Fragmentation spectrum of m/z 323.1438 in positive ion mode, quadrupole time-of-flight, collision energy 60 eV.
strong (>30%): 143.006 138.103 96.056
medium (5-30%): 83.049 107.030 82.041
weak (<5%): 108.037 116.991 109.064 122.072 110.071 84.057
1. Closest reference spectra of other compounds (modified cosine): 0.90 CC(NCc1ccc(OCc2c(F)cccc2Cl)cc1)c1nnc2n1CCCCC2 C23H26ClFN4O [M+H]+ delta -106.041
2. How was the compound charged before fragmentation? [M+H]+
3. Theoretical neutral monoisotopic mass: 322.1361
4. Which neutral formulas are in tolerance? C21H19FO2 (-1.2 ppm), C16H20ClFN4 (+1.5 ppm), C18H20F2O3 (-4.7 ppm), C9H16F6N6 (+7.6 ppm), C16H25ClF2S (+9.8 ppm); 44 CHNOPSFCl formulas within 10 ppm
5. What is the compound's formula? C16H20ClFN4
6. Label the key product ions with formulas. 143.006 C7H5ClF+; 138.103 C7H12N3+; 96.056 C4H6N3+
7. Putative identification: [(2-chloro-6-fluorophenyl)methyl][(1R)-1-{5H,6H,7H,8H,9H-[1,2,4]triazolo[4,3-a]azepin-3-yl}ethyl]amine
8. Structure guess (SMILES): C1CCCc2nnc(C(C)NCc3c(F)cccc3Cl)n2C1
